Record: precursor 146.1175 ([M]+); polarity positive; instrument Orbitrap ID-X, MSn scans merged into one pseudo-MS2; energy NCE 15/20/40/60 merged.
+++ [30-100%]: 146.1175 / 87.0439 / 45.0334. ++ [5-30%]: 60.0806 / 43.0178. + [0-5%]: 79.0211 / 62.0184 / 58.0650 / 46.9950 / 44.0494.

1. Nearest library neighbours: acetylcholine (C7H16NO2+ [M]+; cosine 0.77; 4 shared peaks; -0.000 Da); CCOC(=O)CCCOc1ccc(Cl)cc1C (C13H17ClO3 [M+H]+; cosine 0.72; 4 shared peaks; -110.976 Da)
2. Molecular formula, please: C7H16NO2+
3. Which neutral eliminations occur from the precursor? C3H9N (trimethylamine) to 87.0439
4. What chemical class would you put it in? Lipids and lipid-like molecules > Fatty Acyls > Fatty acids and conjugates
5. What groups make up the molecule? carboxylic acid, quaternary ammonium
6. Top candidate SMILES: C[N+](C)(C)CCCC(=O)O
7. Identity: Gamma-Butyrobetaine
8. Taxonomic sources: Homo sapiens, Escherichia coli
